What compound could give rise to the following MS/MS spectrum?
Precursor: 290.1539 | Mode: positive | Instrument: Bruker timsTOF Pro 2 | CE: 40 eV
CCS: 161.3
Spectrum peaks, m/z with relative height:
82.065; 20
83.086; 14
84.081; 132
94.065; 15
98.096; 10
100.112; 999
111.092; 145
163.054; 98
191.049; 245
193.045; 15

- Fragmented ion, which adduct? [M+H]+
- What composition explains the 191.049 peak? C6H11N2O3S+
- Molecular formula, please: C12H23N3O3S
- Suggested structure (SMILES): O=C1NCCCCC1NS(=O)(=O)N1CCCCCC1
